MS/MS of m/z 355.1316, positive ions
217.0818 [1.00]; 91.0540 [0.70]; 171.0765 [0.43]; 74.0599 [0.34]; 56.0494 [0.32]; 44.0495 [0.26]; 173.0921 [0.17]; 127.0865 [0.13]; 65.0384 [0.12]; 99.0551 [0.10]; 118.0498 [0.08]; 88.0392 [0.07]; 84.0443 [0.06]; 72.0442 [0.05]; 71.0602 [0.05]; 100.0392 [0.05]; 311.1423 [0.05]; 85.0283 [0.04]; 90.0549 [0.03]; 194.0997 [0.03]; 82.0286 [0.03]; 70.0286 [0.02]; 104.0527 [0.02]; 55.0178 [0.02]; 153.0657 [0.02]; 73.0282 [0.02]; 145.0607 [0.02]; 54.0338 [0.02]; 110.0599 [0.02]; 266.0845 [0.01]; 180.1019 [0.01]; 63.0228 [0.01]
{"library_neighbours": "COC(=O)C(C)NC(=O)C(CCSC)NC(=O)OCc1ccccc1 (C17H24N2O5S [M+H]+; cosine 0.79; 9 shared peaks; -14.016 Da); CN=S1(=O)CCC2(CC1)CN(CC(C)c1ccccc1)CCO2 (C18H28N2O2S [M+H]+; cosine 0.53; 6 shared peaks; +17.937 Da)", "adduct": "[M+H]+", "neutral_mass": "354.1249", "candidate_formulas": "C11H23ClN6O3S (+0.7 ppm), C9H16F6N6O2 (+1.2 ppm), C16H22N2O5S (-1.7 ppm), C14H16F2N6O3 (-2.5 ppm), C16H20ClFN4O2 (-4.4 ppm); 42 CHNOPSFCl formulas within 5 ppm", "formula": "C16H22N2O5S", "precursor_ion": "C16H23N2O5S+", "smiles": "CSCCC(NC(=O)OCc1ccccc1)C(=O)NC(C)C(=O)O", "instrument": "Orbitrap ID-X, MSn scans merged into one pseudo-MS2", "collision_energy": "merged NCE 15/20/40/60"}
